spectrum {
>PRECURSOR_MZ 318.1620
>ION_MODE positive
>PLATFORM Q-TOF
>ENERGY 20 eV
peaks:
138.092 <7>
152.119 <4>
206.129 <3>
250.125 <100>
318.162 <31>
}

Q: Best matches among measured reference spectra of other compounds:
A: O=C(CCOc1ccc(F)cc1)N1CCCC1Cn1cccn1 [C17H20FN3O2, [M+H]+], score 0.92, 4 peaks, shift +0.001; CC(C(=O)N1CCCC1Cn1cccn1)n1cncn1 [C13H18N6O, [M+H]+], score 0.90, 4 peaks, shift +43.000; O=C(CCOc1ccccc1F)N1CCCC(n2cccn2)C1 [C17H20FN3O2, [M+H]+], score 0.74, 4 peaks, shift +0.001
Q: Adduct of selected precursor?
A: [M+H]+
Q: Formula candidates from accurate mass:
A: C17H20FN3O2 (+2.4 ppm), C9H25ClFN7S (-5.5 ppm), C10H25F2N5S2 (+8.8 ppm); 31 CHNOPSFCl formulas within 10 ppm
Q: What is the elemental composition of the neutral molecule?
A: C17H20FN3O2
Q: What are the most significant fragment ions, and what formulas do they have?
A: 250.125 C14H17FNO2+; 138.092 C8H12NO+
Q: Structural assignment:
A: O=C(CCOc1cccc(F)c1)N1CCCC1Cn1cccn1
Q: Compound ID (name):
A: 3-(3-fluorophenoxy)-1-{2-[(1H-pyrazol-1-yl)methyl]pyrrolidin-1-yl}propan-1-one
